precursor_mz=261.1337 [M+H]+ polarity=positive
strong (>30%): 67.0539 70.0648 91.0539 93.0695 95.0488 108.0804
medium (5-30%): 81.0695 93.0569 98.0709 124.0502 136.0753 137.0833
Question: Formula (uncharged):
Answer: C13H16N4O2
Question: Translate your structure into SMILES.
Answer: c1c(C(=O)Nc2ccnn2C)cc(=O)[nH]c1C(C)C
Question: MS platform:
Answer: Orbitrap ID-X
Question: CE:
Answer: 60% (normalized)
